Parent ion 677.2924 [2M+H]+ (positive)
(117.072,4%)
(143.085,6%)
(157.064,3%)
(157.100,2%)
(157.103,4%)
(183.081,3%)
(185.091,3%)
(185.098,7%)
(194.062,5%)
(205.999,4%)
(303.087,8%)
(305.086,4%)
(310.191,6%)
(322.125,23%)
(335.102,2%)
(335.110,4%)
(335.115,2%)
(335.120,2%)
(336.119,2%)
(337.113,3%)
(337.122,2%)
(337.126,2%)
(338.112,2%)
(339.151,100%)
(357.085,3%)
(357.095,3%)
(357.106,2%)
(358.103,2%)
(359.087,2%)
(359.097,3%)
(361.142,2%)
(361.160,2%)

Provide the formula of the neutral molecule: C20H19FN2O2. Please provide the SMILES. NC(=O)c1cc(NC(=O)C2CC23CCCc2ccccc23)ccc1F. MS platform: Bruker timsTOF Pro 2. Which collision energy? 20/40/60 eV combined. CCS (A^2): 255.8.
